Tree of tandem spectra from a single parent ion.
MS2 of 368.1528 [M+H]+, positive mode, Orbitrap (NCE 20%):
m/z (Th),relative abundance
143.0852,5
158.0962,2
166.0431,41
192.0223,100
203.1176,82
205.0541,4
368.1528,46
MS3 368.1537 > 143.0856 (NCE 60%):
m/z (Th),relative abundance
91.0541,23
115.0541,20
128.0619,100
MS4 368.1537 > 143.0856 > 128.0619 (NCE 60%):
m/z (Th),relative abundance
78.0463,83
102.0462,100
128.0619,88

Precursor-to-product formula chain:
C19H22N5OS+ -(C8H11N5OS)-> C11H11+ -(CH3)-> C10H8+
Question: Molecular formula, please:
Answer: C19H21N5OS
Question: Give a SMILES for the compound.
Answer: Cn1cc(-c2ncc(C(=O)N3CC(CN)C(c4ccccc4)C3)s2)cn1
Question: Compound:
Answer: 1-[(3R,4R)-1-[2-(1-methyl-1H-pyrazol-4-yl)-1,3-thiazole-5-carbonyl]-4-phenylpyrrolidin-3-yl]methanamine
